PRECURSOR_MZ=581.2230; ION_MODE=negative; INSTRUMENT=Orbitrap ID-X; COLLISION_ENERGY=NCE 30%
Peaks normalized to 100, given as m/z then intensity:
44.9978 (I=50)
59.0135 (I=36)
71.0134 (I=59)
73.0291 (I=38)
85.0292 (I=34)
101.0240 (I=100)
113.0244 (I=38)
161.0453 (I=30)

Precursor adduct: [M+HCOO]-
Formula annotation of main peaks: 101.0240 C4H5O3-, 71.0134 C3H3O2-, 44.9978 CHO2-
Formula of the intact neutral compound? C27H36O11
Title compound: [2-(3,4-Dimethoxyphenyl)-5-(3-hydroxypropyl)-7-methoxy-2,3-dihydro-1-benzofuran-3-yl]methyl hexopyranoside
Assigned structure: COc1ccc(C2Oc3c(OC)cc(CCCO)cc3C2COC2OC(CO)C(O)C(O)C2O)cc1OC
